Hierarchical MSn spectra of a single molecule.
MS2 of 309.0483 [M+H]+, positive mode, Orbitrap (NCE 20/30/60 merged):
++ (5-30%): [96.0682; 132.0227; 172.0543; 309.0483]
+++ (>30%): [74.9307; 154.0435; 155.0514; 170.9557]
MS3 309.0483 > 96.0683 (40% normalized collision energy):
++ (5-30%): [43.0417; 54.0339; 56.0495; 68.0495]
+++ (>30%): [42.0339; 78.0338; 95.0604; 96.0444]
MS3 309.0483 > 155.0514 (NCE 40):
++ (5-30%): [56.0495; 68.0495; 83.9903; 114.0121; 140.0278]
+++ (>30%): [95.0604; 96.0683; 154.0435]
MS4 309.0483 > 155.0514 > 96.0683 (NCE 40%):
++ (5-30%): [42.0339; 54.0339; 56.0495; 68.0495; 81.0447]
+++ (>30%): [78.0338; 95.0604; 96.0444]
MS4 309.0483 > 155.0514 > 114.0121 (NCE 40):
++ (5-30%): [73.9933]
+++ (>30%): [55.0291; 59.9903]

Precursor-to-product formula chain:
C12H13N4O2S2+ -(C6H4NO2S)-> C6H9N3S+ -(CHNS)-> C5H8N2+
C12H13N4O2S2+ -(C6H4NO2S)-> C6H9N3S+ -(C3H5)-> C3H4N3S+
Q: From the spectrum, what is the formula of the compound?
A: C12H12N4O2S2
Q: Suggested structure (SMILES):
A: C=CCn1c(CSc2ccccc2[N+](=O)[O-])n[nH]c1=S
